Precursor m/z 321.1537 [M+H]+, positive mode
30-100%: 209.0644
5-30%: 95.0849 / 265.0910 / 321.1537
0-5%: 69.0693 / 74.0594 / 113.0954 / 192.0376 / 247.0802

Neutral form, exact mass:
320.1460
Candidate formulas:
C13H19F3N4O2 (+1.3 ppm), C18H22ClFN2 (+2.7 ppm), C9H21N8O3P (-3.1 ppm); 18 CHNOPSFCl formulas within 5 ppm
MolecularFormula:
C13H19F3N4O2
Assign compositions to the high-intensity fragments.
265.0910 C9H12F3N4O2+; 209.0644 C6H8F3N4O+; 113.0954 C7H13O+; 95.0849 C7H11+; 74.0594 C3H8NO+
Predicted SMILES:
CC1(C)CC(NC(=O)Nc2ccn(CC(F)(F)F)n2)CCO1
Molecule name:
1-(2,2-dimethyloxan-4-yl)-3-[1-(2,2,2-trifluoroethyl)-1H-pyrazol-3-yl]urea
Instrument:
Orbitrap ID-X
Energy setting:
15% (normalized)
